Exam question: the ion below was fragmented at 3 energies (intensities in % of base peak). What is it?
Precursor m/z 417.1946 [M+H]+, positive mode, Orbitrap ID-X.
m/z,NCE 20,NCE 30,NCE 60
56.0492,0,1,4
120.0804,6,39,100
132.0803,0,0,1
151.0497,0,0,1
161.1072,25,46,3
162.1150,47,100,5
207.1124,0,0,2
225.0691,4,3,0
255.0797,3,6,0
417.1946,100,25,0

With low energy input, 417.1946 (C21H29N4O3S+) is the prominent product ion; with high energy input, 120.0804 (C8H10N+) is.
Fragments	162.1150 C10H14N2+; 161.1072 C10H13N2+; 120.0804 C8H10N+
Formula	C21H28N4O3S
Smiles	CC(C)CN1CCn2cc(S(=O)(=O)N3CCN(c4ccccc4)CC3)cc2C1=O
Name	2-(2-METHYLPROPYL)-7-[(4-PHENYLPIPERAZIN-1-YL)SULFONYL]-1H,2H,3H,4H-PYRROLO[1,2-A]PYRAZIN-1-ONE
